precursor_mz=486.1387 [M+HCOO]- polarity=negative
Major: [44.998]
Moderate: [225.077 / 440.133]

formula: C22H18F3N5O2
precursor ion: C23H19F3N5O4-
fragments: 440.133 C22H17F3N5O2-, 225.077 C12H9N4O-
rdbe: 15
smiles: O=C(NCCn1ncc2c(=O)n(Cc3ccccc3)cnc21)c1ccccc1C(F)(F)F
instrument: Orbitrap ID-X
collision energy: 15% (normalized)
